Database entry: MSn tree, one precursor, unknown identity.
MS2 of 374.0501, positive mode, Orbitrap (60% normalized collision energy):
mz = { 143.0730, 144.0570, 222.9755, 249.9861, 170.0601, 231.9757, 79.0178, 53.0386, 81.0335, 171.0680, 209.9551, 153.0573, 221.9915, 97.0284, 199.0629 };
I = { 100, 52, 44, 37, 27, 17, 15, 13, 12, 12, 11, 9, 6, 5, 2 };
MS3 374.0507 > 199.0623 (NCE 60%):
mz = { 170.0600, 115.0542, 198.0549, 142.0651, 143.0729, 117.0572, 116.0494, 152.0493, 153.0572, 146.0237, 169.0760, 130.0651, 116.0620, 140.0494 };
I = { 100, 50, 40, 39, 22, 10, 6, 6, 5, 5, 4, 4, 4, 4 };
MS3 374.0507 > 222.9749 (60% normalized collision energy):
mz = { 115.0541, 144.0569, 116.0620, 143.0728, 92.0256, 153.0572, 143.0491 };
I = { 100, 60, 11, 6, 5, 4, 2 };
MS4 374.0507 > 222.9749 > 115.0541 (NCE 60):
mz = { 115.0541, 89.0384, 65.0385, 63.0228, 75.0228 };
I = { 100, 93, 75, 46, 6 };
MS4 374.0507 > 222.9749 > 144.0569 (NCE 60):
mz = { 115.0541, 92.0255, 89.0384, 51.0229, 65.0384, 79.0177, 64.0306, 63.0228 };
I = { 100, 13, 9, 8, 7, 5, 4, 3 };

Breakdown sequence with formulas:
C17H17BrN3O2+ -(C5H8BrN2)-> C12H9NO2+
{"adduct": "[M+H]+", "formula": "C17H16BrN3O2", "name": "N-(3-bromophenyl)-5-[(3,5-dimethyl-1H-pyrazol-1-yl)methyl]-2-furamide", "smiles": "c1(C)cc(C)nn1Cc1ccc(C(=O)Nc2cccc(Br)c2)o1"}
